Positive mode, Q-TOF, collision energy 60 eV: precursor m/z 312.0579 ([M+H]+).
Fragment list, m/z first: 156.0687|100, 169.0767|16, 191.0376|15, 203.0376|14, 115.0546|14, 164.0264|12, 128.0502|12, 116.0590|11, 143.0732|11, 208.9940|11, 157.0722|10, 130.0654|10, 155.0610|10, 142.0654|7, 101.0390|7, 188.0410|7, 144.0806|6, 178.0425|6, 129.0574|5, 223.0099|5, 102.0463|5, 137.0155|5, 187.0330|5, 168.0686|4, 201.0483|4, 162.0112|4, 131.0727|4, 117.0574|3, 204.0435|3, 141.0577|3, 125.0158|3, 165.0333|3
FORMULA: C13H14ClN3O2S
SMILES: CONC(=O)CSc1nccn1-c1cccc(Cl)c1C
NAME: 2-{[1-(3-chloro-2-methylphenyl)-1H-imidazol-2-yl]sulfanyl}-N-methoxyacetamide
